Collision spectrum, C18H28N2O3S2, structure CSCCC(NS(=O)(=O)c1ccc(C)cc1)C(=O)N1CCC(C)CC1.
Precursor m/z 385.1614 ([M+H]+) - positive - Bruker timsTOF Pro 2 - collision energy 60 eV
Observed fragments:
"mz","Relative intensity"
"65.038","0.03"
"83.086","0.02"
"91.054","1.00"
"98.097","0.18"
"100.112","0.31"
"102.037","0.05"
"126.091","0.04"
"155.017","0.04"
"181.134","0.02"
Collision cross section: 188.6
